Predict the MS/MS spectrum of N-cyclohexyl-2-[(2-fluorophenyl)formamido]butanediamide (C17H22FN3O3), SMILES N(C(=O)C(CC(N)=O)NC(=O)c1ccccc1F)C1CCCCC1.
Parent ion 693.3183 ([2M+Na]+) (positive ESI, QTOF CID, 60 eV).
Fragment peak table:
m/z 219.1111 (4) 231.0559 (3) [C12H8FN2O2+] 358.1543 (100) [C17H22FN3NaO3+]
